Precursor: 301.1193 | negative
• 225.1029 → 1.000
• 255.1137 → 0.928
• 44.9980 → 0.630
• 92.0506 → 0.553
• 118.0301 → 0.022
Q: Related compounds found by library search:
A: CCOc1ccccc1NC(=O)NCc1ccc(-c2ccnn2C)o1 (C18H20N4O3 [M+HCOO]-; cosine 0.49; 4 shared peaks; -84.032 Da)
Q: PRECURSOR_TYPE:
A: [M+HCOO]-
Q: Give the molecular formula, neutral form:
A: C15H16N2O2
Q: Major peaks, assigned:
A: 255.1137 C15H15N2O2-; 225.1029 C14H13N2O-; 92.0506 C6H6N-
Q: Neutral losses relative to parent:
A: CH2O2 (formic acid from the adduct) to 255.1137
Q: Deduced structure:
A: O=C(Cc1cccnc1)NC(CO)c1ccccc1
Q: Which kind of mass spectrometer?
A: Orbitrap ID-X
Q: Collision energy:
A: merged NCE 15/20/60
